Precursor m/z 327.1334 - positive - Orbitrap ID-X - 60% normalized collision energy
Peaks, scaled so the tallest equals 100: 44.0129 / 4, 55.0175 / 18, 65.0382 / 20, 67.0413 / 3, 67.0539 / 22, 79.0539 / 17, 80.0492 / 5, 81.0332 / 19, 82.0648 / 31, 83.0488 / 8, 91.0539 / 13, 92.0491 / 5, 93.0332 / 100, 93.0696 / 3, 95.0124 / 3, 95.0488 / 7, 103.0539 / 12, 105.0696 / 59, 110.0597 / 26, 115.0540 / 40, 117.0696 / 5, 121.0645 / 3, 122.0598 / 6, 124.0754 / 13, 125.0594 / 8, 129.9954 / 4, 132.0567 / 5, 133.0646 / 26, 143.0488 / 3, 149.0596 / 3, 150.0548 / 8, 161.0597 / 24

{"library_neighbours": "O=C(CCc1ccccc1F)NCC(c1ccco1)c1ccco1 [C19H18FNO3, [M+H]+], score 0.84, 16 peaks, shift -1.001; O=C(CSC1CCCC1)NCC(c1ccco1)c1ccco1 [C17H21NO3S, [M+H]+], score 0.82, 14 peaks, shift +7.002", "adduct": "[M+H]+", "formula": "C18H18N2O4", "precursor_ion": "C18H19N2O4+", "fragments": "161.0597 C10H9O2+, 133.0646 C9H9O+, 115.0540 C9H7+, 110.0597 C6H8NO+, 105.0696 C8H9+, 93.0332 C6H5O+, 82.0648 C5H8N+, 67.0539 C5H7+", "groups": "methoxy; urea; benzene ring; furan", "smiles": "COc1cccc(NC(=O)NCC(c2ccco2)c2ccco2)c1", "name": "1-(2,2-di(furan-2-yl)ethyl)-3-(3-methoxyphenyl)urea"}
